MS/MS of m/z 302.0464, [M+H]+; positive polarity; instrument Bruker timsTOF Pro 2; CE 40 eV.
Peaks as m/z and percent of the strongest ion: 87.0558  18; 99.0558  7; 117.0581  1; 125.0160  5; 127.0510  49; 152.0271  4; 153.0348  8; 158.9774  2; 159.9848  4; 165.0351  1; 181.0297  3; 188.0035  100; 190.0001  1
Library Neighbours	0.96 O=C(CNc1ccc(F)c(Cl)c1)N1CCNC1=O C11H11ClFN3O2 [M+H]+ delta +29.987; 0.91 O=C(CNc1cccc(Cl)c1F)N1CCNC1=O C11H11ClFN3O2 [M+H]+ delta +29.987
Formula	C12H13Cl2N3O2
Rdbe	7
Smiles	Cc1c(Cl)cc(NCC(=O)N2CCNC2=O)cc1Cl
